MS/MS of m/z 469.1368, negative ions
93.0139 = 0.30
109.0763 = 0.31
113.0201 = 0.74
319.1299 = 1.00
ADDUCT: [M+Cl]-
CANDIDATE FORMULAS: C14H31FN4O6S2 (+1.1 ppm), C11H23F4N10O2P (-1.2 ppm), C23H20F2N6O (+1.7 ppm), C23H28FO5P (+3.6 ppm); 99 CHNOPSFCl formulas within 5 ppm
FORMULA: C23H20F2N6O
FRAGMENTS: 93.0139 C6H2F-
GROUPS: amide, aniline nitrogen, benzene ring, pyrazole, aryl fluoride
SMILES: Cc1nn(-c2ccc(Nc3ccc(NC(=O)c4c(F)cccc4F)cc3)nn2)c(C)c1C
INSTRUMENT: Orbitrap ID-X
COLLISION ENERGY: NCE 60
